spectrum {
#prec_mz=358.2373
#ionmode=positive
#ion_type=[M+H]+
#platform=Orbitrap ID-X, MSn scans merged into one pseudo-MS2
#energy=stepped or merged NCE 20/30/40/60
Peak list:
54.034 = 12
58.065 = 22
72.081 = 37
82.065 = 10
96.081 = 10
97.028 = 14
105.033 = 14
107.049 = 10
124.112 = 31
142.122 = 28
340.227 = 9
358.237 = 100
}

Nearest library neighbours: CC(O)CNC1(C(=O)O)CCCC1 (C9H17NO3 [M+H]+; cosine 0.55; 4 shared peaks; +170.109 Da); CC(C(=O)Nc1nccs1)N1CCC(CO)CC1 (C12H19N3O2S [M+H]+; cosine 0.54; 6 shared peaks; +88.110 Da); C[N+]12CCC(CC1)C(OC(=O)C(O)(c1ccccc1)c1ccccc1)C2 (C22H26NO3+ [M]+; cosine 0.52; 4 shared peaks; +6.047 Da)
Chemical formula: C22H31NO3
Label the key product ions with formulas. 142.122 C8H16NO+, 124.112 C8H14N+, 72.081 C4H10N+
Q: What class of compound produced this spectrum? Benzenoids / Benzene and substituted derivatives
Write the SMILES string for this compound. O=C(OCC#CCN(CC)CC)C(O)(c1ccccc1)C1CCCCC1
State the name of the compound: oxybutynin
